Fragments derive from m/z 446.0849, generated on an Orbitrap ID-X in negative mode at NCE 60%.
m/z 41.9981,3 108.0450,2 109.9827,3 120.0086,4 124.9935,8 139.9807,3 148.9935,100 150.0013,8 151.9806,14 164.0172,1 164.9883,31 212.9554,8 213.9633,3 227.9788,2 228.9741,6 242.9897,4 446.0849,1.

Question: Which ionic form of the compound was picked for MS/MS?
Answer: [M-H]-
Question: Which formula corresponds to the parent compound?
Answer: C20H21N3O5S2
Question: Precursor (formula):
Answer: C20H20N3O5S2-
Question: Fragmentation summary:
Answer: 242.9897 C8H7N2O3S2-; 228.9741 C7H5N2O3S2-; 213.9633 C7H4NO3S2-; 212.9554 C7H3NO3S2-; 150.0013 C7H4NOS-; 148.9935 C7H3NOS-
Question: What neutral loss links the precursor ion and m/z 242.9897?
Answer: C12H13NO2
Question: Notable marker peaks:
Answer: 41.9981 = cyanate
Question: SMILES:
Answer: COc1cccc(NC(=O)C2CCN(S(=O)(=O)c3ccc4[nH]c(=O)sc4c3)CC2)c1
